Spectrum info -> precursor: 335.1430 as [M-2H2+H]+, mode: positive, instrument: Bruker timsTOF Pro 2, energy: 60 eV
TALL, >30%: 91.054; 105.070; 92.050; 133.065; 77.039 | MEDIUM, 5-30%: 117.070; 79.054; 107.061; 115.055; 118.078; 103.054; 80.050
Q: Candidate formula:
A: C17H26N2O3S
Q: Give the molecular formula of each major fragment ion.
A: 91.054 C7H7+, 79.054 C6H7+, 77.039 C6H5+
Q: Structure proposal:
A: CC(C)COC1CCN(C(=O)NCc2ccc(S(C)=O)cc2)C1
Q: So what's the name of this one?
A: N-[(4-methanesulfinylphenyl)methyl]-3-(2-methylpropoxy)pyrrolidine-1-carboxamide
